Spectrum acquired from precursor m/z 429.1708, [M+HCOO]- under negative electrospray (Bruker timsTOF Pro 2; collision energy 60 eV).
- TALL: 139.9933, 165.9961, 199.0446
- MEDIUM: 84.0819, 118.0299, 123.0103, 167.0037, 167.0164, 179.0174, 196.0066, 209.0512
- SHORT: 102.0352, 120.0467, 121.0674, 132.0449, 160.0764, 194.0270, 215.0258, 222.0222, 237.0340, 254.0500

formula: C18H28N2O5S
smiles: COCCS(=O)(=O)c1ccc(CNC(=O)N2CCC(C)OC(C)C2)cc1
